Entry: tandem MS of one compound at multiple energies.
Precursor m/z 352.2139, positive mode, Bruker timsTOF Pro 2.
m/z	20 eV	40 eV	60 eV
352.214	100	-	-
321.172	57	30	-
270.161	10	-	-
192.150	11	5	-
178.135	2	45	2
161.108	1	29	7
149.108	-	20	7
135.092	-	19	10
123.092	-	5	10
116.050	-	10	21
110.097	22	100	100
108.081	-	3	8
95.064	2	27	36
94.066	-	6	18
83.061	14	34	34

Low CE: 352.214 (C20H26N5O+) most intense. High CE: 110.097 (C7H12N+) most intense.
{"adduct": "[M+H]+", "formula": "C20H25N5O", "smiles": "CN1CCCC(CNC(=O)Cc2ccc(C#N)cc2)C1c1cncn1C", "name": "2-(4-cyanophenyl)-N-{[(2R,3S)-1-methyl-2-(1-methyl-1H-imidazol-5-yl)piperidin-3-yl]methyl}acetamide"}
